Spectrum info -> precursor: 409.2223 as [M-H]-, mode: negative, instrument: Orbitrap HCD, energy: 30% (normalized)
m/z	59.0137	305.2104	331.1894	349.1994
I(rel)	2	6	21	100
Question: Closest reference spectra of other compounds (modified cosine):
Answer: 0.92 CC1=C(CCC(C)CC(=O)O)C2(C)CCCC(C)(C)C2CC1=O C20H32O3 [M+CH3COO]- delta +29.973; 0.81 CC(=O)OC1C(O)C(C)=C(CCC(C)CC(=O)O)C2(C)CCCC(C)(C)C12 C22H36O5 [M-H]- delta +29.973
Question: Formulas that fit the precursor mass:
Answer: C19H26N10O (+1.1 ppm), C22H34O7 (-2.1 ppm), C18H39ClN4S2 (-2.2 ppm), C11H30F4N10S (-3.9 ppm), C18H30N6O5 (+4.4 ppm); 36 CHNOPSFCl formulas within 5 ppm
Question: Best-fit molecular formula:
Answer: C22H34O7
Question: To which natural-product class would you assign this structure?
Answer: Shikimates and Phenylpropanoids; Phenolic acids (C6-C1)
Question: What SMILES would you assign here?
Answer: CC(=O)OC(CCCCCCCCCC(C)O)Cc1cc(O)cc(O)c1C(=O)O
Question: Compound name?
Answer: 2-[(2R,12S)-2-acetyloxy-12-hydroxytridecyl]-4,6-dihydroxybenzoic acid
Question: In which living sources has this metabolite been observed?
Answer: Ononis viscosa
